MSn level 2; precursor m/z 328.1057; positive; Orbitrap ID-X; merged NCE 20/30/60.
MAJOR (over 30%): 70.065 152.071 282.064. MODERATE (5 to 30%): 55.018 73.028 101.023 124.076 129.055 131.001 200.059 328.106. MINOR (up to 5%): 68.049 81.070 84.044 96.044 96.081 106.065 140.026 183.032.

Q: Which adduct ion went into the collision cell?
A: [M+H]+
Q: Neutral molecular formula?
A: C14H18ClN3O4
Q: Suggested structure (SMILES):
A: CCOC(=O)CCC(=O)N1CCC(Oc2ncc(Cl)cn2)C1
